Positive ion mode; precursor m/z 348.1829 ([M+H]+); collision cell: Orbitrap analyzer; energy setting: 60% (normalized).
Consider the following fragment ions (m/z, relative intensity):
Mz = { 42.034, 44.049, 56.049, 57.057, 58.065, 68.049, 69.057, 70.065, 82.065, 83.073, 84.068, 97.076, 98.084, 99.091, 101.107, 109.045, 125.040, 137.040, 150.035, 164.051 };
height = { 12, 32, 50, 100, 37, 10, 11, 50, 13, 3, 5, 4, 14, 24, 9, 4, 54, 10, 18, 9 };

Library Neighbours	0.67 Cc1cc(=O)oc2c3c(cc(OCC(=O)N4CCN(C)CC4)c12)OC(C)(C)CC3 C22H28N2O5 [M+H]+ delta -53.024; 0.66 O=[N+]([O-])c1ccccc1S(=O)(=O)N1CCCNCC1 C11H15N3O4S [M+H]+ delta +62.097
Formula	C17H22FN5O2
Smiles	CCOc1ccc(-c2cn(CC(=O)N3CCN(C)CC3)nn2)cc1F
